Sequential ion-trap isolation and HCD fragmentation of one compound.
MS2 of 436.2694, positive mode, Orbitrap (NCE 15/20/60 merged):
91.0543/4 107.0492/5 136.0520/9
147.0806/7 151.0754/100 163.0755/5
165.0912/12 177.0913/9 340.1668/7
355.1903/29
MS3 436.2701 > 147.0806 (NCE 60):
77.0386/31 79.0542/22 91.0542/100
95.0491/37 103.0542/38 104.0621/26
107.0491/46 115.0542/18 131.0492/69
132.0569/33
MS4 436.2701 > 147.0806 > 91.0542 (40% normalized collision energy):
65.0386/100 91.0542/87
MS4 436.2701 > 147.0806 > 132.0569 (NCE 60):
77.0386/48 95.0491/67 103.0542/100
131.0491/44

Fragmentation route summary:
C24H38NO6+ -(C14H27NO5)-> C10H11O+ -(C3H4O)-> C7H7+
C24H38NO6+ -(C14H27NO5)-> C10H11O+ -(CH3)-> C9H8O+
Adduct: [M+NH4]+
Formula: C24H34O6
Class: Dibenzylbutane lignans
Np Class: Shikimates and Phenylpropanoids; Lignans; Dibenzylbutane lignans
Smiles: COCC(Cc1ccc(OC)c(OC)c1)C(COC)Cc1ccc(OC)c(OC)c1
Name: Phyllanthin
